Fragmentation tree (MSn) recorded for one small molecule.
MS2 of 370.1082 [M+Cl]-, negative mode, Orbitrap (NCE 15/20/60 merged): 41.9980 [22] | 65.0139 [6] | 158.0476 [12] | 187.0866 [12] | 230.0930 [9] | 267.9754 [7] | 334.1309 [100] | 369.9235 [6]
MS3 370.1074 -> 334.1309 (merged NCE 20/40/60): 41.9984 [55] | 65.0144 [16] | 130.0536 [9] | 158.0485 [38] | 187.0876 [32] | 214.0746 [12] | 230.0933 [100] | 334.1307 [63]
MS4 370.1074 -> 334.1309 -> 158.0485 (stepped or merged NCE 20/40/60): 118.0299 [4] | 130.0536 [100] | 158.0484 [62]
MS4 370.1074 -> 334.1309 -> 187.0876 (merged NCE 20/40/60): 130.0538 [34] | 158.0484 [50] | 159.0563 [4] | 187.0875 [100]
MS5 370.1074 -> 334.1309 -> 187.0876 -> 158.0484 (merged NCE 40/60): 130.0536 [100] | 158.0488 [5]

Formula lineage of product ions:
C18H17ClN5O2- -(ClH)-> C18H16N5O2- -(C9H10N3O)-> C9H6N2O-
C18H17ClN5O2- -(ClH)-> C18H16N5O2- -(C7H5N3O)-> C11H11N2O- -(C2H5)-> C9H6N2O-
Predicted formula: C18H17N5O2. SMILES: CCOc1cccc(-c2cc(C(=O)NN=Cc3cccnc3)[nH]n2)c1.
